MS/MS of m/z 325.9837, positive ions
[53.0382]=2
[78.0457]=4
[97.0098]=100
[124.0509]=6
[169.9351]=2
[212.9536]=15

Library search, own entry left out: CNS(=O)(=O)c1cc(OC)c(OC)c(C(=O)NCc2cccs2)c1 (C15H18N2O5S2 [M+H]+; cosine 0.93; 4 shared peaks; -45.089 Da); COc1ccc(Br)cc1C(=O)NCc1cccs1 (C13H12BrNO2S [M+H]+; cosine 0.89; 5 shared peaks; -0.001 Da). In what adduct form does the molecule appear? [M+H]+. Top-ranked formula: C13H12BrNO2S. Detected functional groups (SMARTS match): amide; methoxy; benzene ring; thiophene; aryl bromide. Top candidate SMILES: COc1ccc(Br)c(C(=O)NCc2ccsc2)c1. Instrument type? Orbitrap ID-X. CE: 60% (normalized).
